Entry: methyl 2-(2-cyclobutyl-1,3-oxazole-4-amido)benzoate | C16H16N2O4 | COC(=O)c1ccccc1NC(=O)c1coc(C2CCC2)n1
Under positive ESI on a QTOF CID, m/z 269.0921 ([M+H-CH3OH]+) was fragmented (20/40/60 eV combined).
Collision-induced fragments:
low, below 5%: m/z 104.050; 146.024; 90.034; 77.040; 142.029; 167.060; 102.035; 140.051
mid, 5-30%: m/z 195.056; 114.034; 130.029; 132.045; 241.061
high, above 30% of base peak: m/z 213.066; 241.098; 269.092
Ion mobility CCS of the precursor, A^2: 173.6
